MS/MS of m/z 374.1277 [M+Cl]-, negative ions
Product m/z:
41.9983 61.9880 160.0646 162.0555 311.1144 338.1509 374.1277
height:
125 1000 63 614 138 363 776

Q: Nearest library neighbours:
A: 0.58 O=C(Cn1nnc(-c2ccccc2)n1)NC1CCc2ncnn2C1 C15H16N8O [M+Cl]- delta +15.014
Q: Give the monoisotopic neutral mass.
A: 339.1583
Q: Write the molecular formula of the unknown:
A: C19H21N3O3
Q: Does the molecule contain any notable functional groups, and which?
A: lactam; alcohol; urea; benzene ring
Q: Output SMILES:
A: CN1C(=O)CCc2cc(NC(=O)NCC(O)c3ccccc3)ccc21
Q: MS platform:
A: Orbitrap ID-X
Q: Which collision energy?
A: NCE 15/20/60 merged
